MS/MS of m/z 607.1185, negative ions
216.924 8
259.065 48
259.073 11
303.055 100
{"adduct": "[2M-H]-", "formula": "C13H12N4O3S", "fragments": "303.055 C13H11N4O3S-", "instrument": "Bruker timsTOF Pro 2", "collision_energy": "stepped 20/40/60 eV", "ccs": "223.4"}
